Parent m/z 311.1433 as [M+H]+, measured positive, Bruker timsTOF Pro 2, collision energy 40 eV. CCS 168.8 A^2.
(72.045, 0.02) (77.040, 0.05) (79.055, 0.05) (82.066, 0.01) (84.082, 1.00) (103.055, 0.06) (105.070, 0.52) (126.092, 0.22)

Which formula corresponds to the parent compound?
C15H22N2O3S
What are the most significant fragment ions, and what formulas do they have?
126.092 C7H12NO+; 105.070 C8H9+; 103.055 C8H7+; 84.082 C5H10N+; 77.040 C6H5+
In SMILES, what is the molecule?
CC(=O)N1CCC(NS(=O)(=O)CCc2ccccc2)CC1
